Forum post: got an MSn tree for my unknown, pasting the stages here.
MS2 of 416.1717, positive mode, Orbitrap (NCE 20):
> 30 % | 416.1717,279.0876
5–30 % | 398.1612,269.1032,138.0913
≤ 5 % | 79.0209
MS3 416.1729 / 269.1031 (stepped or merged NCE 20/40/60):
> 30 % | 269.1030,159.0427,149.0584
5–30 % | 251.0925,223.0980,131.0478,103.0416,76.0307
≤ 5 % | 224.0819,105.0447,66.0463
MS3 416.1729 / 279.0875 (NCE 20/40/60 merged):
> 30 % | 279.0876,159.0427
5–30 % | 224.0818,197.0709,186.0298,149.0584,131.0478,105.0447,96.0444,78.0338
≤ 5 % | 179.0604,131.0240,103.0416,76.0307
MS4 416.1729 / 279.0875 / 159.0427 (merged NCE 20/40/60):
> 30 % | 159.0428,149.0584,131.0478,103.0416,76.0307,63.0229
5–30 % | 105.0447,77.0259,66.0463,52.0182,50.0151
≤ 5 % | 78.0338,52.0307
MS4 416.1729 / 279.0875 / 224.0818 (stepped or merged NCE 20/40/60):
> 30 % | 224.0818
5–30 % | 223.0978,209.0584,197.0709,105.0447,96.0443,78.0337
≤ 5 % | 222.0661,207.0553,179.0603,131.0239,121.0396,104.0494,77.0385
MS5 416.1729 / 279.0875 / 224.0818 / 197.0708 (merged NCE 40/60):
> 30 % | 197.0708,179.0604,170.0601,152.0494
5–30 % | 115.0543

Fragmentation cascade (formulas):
C23H22N5O3+, minus C9H9NO gives C14H13N4O2+
C23H22N5O3+, minus C8H11NO gives C15H11N4O2+, minus C7H6NO gives C8H5N3O+
C23H22N5O3+, minus C8H11NO gives C15H11N4O2+, minus C2HNO gives C13H10N3O+, minus CHN gives C12H9N2O+
Adduct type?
[M+H]+
Formula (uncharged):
C23H21N5O3
Proposed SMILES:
CCOc1ccc(NC(=O)Cc2nnc3ccc(C(=O)Nc4ccccc4)cn23)cc1
Proper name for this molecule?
3-{[(4-ETHOXYPHENYL)CARBAMOYL]METHYL}-N-PHENYL-[1,2,4]TRIAZOLO[4,3-A]PYRIDINE-6-CARBOXAMIDE
